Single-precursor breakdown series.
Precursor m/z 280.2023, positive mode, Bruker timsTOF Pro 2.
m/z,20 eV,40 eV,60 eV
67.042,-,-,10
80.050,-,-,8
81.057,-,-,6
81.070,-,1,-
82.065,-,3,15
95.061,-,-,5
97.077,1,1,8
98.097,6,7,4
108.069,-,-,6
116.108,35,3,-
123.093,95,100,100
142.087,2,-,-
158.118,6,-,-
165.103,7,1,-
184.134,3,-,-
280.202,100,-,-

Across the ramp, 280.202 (C15H26N3O2+) is the base peak at the low end and 123.093 (C7H11N2+) at the high end.
Precursor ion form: [M+H]+. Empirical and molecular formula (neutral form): C15H25N3O2. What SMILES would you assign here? CCC1CN(C(=O)CC(C)c2c(C)n[nH]c2C)CC1O.
